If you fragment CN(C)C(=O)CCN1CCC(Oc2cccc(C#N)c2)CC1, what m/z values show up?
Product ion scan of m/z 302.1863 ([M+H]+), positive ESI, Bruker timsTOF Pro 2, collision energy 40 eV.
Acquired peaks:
82.0657 <3>
96.0810 <14>
97.0889 <13>
116.0499 <7>
120.0444 <3>
132.0447 <9>
144.0451 <3>
144.0808 <2>
172.0759 <10>
215.1180 <100>
CCS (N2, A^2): 182.6
